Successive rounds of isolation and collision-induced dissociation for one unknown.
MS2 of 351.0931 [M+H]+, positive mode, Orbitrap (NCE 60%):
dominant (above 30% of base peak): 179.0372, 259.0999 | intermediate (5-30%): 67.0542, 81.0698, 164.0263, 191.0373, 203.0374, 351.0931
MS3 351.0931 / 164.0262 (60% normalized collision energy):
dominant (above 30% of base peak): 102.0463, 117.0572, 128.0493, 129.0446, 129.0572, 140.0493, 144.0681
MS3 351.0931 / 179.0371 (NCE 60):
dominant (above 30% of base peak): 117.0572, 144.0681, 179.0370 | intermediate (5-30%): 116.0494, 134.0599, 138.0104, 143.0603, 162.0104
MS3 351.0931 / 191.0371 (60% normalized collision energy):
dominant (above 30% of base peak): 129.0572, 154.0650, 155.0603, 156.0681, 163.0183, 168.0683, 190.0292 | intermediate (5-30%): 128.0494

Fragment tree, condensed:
C17H20ClN2O2S+, minus C8H13NO2S gives C9H7ClN+
C17H20ClN2O2S+, minus C8H12O2S gives C9H8ClN2+
C17H20ClN2O2S+, minus C7H12O2S gives C10H8ClN2+
- Formula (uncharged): C17H19ClN2O2S
- Predicted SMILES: O=S1(=O)CCC2(CCCN(c3ccnc4cc(Cl)ccc34)C2)C1
